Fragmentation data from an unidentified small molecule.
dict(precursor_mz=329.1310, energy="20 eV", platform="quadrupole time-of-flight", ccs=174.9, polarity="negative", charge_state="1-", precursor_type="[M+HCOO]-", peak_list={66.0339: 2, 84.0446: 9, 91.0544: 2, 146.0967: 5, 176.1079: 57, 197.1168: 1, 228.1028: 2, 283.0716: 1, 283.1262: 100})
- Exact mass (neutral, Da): 284.1336
- Which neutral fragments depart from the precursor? CH2O2 (formic acid from the adduct) to 283.1262
- Formula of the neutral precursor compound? C14H18F2N2O2
- Assigned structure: C1COC(Cc2ccccc2)CN1C(=O)NCC(F)F
